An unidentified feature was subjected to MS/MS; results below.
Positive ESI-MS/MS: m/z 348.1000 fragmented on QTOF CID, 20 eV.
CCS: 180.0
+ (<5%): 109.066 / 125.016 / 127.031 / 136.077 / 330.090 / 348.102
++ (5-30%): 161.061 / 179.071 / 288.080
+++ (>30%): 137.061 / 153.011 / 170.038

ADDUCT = [M+H]+
NEUTRAL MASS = 347.0924
PRECURSOR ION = C18H19ClNO4+
FRAGMENTS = 170.038 C8H9ClNO+; 153.011 C8H6ClO+; 137.061 C8H9O2+
FORMULA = C18H18ClNO4
RDBE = 10
GROUPS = carboxylic acid; amide; methoxy; benzene ring; aryl chloride
SMILES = COc1cccc(C(CC(=O)O)NC(=O)c2cccc(C)c2Cl)c1
NAME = 3-[(2-chloro-3-methylphenyl)formamido]-3-(3-methoxyphenyl)propanoic acid
